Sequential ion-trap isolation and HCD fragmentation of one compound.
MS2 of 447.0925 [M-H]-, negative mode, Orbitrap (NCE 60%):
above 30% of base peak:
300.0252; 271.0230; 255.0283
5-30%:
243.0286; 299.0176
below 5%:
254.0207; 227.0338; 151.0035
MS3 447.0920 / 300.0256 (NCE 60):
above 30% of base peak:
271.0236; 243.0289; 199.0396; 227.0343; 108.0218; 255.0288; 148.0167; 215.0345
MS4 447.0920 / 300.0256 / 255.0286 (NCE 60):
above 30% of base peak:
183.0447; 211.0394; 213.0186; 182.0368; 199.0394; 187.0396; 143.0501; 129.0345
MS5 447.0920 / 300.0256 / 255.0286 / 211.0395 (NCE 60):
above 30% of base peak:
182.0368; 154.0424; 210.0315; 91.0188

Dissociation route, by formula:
C21H19O11-, minus C6H11O4 gives C15H8O7-, minus CHO2 gives C14H7O5-, minus CO2 gives C13H7O3-
FORMULA	C21H20O11
CLASS	Flavonoid glycosides
NP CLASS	Shikimates and Phenylpropanoids > Flavonoids > Flavonols
SMILES	COc1c(-c2ccc(O)c(OC3OCC(O)C(O)C3O)c2)oc2cc(O)cc(O)c2c1=O
NAME	Quercetin 3-methyl ether 3'-xyloside
REPORTED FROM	Nymphaea alba, Dacrycarpus dacrydioides
